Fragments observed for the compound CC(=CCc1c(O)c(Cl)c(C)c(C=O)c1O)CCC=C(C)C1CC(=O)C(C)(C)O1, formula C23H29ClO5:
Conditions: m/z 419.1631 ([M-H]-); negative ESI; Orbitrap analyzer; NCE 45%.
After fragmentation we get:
peak_mz intensity annotation
187.0391 67 C11H7O3-
197.0001 740 C9H6ClO3-
198.0082 98 C9H7ClO3-
201.0549 481 C12H9O3-
208.9998 156
215.0704 187 C13H11O3-
216.0778 710 C13H12O3-
237.0305 69 C12H10ClO3-
238.0388 143 C12H11ClO3-
252.0541 206 C13H13ClO3-
297.1475 66
333.1239 1000 C19H22ClO3-
419.1604 443 C23H28ClO5-
